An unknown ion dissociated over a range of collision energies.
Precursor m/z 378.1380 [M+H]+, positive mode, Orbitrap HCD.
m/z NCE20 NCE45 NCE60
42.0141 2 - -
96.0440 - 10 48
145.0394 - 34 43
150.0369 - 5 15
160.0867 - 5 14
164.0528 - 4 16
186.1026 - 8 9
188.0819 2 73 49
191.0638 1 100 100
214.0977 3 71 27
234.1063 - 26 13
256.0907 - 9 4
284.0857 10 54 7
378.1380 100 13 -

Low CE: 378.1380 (C20H20N5OS+) most intense. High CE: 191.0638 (C10H11N2S+) most intense.
FORMULA	C20H19N5OS
SMILES	Cc1cccc2sc(N3CCN(c4cc(=O)n5ccccc5n4)CC3)nc12
